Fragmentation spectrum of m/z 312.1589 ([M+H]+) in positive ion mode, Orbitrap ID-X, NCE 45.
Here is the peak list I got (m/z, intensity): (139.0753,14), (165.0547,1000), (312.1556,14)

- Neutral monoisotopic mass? 311.1521
- Give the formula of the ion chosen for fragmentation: C19H22NO3+
- Which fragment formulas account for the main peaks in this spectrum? 165.0547 C9H9O3+
- Fragment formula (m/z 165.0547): C9H9O3+
- What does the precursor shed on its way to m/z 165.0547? C10H13N
- Molecular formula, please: C19H21NO3
- Rings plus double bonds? 10
- What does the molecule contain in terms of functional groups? amide, methoxy, benzene ring
- What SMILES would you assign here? O=C(Nc1cccc2c1CCCC2)c1ccc(OC)cc1OC
- Name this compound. 2,4-dimethoxy-N-(5,6,7,8-tetrahydro-1-naphthalenyl)benzamide
